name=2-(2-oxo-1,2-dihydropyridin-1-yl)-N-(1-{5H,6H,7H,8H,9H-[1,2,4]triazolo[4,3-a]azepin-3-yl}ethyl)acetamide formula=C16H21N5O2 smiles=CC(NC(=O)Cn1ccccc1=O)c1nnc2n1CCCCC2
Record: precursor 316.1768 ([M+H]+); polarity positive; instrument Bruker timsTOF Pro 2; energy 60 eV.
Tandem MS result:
164.1182	18
138.1027	48
136.0397	12
122.0715	15
109.0637	16
108.0558	6
108.0448	47
98.0943	2
96.0556	23
83.0481	8
80.0495	100
78.0339	16
CCS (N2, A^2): 170.7
